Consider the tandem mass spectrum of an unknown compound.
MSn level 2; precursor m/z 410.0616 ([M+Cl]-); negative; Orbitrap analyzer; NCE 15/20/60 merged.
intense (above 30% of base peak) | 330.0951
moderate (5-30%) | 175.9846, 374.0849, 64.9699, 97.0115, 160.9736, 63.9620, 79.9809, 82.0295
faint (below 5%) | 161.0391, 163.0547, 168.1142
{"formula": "C14H21N3O5S2", "smiles": "CCNC(=O)CN1CCN(S(=O)(=O)c2cc(C(=O)O)sc2C)CC1"}
